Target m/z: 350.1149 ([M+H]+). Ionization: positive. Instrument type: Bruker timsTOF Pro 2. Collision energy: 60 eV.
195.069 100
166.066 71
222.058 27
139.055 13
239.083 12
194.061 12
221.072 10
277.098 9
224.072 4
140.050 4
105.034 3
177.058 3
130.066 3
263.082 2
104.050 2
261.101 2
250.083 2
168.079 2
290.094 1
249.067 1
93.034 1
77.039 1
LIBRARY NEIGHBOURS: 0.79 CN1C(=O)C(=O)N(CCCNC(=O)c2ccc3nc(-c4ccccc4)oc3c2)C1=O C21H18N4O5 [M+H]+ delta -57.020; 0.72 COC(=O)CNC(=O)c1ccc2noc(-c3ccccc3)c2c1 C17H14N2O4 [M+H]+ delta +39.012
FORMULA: C19H15N3O4
FRAGMENTS: 239.083 C14H11N2O2+; 222.058 C14H8NO2+; 195.069 C13H9NO+; 194.061 C13H8NO+; 166.066 C12H8N+
SMILES: O=C1CCC(NC(=O)c2ccc3nc(-c4ccccc4)oc3c2)C(=O)N1
